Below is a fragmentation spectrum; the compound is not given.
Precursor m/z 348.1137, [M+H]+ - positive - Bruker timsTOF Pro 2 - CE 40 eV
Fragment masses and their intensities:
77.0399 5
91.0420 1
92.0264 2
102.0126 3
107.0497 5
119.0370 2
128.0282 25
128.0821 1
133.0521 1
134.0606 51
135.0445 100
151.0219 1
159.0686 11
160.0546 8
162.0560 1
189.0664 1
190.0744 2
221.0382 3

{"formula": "C15H17N5O3S", "smiles": "COCCn1cnnc1SCc1noc(-c2ccc(OC)cc2)n1"}
